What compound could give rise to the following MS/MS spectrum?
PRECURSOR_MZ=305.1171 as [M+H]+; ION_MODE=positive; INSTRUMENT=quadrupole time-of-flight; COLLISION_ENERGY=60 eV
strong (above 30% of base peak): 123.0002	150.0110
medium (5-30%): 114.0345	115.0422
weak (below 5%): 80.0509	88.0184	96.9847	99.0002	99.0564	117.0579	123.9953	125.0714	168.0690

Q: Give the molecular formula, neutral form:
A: C15H17ClN4O
Q: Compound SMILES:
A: CN1C(=O)NC2CN(Cc3ccc(Cl)cc3C#N)CCC21
